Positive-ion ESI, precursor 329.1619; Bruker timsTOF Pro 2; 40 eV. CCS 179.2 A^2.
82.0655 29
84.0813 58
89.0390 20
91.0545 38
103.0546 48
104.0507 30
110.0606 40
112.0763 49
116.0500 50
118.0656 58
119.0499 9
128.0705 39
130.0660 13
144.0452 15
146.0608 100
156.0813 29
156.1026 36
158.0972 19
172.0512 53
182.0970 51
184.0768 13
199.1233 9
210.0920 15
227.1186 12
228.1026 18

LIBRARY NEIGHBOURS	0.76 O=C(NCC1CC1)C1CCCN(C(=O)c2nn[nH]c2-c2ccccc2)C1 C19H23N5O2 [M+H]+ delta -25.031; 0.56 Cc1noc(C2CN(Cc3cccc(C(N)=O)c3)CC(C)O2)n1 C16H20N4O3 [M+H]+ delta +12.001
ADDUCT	[M+H]+
NEUTRAL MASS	328.1535
FORMULA	C17H20N4O3
SMILES	c1ccccc1-c1[nH]nnc1C(=O)N1CCCC(C(=O)OCC)C1
